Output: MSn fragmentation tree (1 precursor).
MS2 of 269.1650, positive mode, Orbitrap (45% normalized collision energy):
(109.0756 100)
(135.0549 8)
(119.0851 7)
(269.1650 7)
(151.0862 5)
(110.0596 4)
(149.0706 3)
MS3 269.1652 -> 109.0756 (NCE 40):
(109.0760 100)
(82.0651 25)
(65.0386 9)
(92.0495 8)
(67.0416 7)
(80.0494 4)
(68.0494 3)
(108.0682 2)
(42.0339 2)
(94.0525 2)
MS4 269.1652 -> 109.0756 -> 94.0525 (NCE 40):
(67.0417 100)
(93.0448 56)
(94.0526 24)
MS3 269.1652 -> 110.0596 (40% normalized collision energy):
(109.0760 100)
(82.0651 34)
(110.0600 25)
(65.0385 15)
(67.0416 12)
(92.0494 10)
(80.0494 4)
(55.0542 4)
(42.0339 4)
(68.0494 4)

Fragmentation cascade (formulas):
C17H21N2O+ -(C11H12O)-> C6H9N2+ -(CH3)-> C5H6N2+
Adduct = [M+H]+
Formula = C17H20N2O
Smiles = Cc1ccncc1NC(=O)CC(C)(C)c1ccccc1
